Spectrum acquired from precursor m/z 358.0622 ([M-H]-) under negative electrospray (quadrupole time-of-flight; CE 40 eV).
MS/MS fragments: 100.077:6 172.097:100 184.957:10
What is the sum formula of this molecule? C16H19Cl2NO4. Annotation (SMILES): Clc1ccc(Cl)cc1CC(=O)N(CCC(=O)O)C1CCOCC1.
